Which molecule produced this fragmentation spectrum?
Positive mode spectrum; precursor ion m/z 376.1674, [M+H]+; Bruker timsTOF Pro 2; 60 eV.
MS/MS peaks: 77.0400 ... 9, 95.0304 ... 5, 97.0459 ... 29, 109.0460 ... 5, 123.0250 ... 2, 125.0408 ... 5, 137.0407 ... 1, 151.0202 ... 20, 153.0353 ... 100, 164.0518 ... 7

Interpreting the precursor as [M+H]+ gives M = 376.1674 - 1.0073, i.e. 375.1601 Da.
Taking C19H22FN3O4 from the 83 candidates at 10 ppm (+1.8 ppm error, RDBE 10).
Fragment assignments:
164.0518 C9H7FNO+, loss of C10H16N2O3
153.0353 C8H6FO2+, loss of C11H17N3O2
151.0202 C8H4FO2+, loss of C11H19N3O2
97.0459 C6H6F+, loss of C13H17N3O4
95.0304 C6H4F+, loss of C13H19N3O4
Likely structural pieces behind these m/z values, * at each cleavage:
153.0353 *Cc1ccc(F)cc1C(=O)O
151.0202 *Cc1ccc(F)cc1C(=O)O
97.0459 *c1ccc(F)cc1*
95.0304 *c1ccc(F)cc1*
ID: COC1(c2nc(C3CC3)no2)CCN(Cc2ccc(F)cc2C(=O)O)CC1  FORMULA: C19H22FN3O4
